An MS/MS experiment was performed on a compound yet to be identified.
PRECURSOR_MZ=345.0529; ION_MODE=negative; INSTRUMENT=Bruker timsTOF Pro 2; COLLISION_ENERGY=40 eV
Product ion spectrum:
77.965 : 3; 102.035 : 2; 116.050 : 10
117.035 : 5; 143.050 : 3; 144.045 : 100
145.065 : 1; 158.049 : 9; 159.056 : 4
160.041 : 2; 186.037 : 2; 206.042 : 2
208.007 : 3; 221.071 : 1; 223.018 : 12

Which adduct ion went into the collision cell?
[M-H]-
If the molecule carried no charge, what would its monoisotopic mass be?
346.0599
Which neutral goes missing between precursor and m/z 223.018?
C5H5F3
Assigned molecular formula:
C14H13F3N2O3S
Any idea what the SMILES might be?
c1nc(-c2ccccc2)oc1S(=O)(=O)NC1(CC(F)(F)F)CC1
